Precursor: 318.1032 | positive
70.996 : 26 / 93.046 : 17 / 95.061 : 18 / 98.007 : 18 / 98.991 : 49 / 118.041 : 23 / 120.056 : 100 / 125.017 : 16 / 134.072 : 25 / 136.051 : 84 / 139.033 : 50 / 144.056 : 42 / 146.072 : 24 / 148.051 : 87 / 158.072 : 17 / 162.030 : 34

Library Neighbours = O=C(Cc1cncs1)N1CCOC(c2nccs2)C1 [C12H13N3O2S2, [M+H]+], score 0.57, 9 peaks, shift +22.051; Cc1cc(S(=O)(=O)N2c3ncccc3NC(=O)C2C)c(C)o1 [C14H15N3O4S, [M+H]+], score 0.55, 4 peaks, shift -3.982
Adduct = [M+H]+
Candidate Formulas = C10H18ClF2N3O4 (+1.7 ppm), C14H15N5O2S (+4.0 ppm), C7H15F3N7O2P (-5.6 ppm), C13H14F3N3O3 (-8.8 ppm); 56 CHNOPSFCl formulas within 10 ppm
Formula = C14H15N5O2S
Fragments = 162.030 C7H4N3O2+, 148.051 C7H6N3O+, 144.056 C8H6N3+, 136.051 C6H6N3O+, 120.056 C6H6N3+
Smiles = Cc1nnsc1C(=O)N1CC(C)(C)C(=O)Nc2ccncc21
Instrument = Bruker timsTOF Pro 2
Collision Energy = 60 eV
Ccs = 178.1
